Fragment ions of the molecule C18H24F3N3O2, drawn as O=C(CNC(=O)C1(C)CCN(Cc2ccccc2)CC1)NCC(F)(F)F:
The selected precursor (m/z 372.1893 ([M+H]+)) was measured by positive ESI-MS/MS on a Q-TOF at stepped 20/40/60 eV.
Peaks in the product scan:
mz,intensity,formula
372.1899,100,C18H25F3N3O2+
91.0546,77,C7H7+
96.0813,10,C6H10N+
216.1390,7,
188.1441,5,
280.1274,3,C11H17F3N3O2+
CCS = 185.6
